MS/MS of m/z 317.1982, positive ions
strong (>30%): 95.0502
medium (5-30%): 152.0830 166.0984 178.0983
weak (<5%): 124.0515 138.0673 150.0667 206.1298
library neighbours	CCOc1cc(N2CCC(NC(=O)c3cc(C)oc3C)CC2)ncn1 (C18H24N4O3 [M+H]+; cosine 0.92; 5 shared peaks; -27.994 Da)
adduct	[M+H]+
candidate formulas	C15H29N2O3P (-2.1 ppm), C17H24N4O2 (+3.2 ppm), C17H32OS2 (+4.6 ppm), C12H24F4N4O (+7.3 ppm), C12H22F2N8 (-8.3 ppm); 19 CHNOPSFCl formulas within 10 ppm
formula	C17H24N4O2
fragments	206.1298 C11H16N3O+, 178.0983 C9H12N3O+, 166.0984 C8H12N3O+, 152.0830 C7H10N3O+, 95.0502 C6H7O+
groups	secondary amine; piperidine; furan
smiles	CCn1ccnc(N2CCC(NCc3occc3C)CC2)c1=O
instrument	Bruker timsTOF Pro 2
collision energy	40 eV
ccs	175.2
